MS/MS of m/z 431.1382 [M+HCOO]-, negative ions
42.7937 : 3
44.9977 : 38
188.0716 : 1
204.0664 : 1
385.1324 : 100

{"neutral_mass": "386.1397", "candidate_formulas": "C21H23ClN2O3 (+0.7 ppm), C11H20F6N4O4 (+2.9 ppm), C15H24ClN6O2P (+3.4 ppm), C15H18N10OS (+3.7 ppm); 57 CHNOPSFCl formulas within 5 ppm", "formula": "C21H23ClN2O3", "smiles": "O=C1CCCc2cc(C(=O)N(CCCO)Cc3cccc(Cl)c3)ccc2N1", "instrument": "Orbitrap ID-X", "collision_energy": "20% (normalized)"}
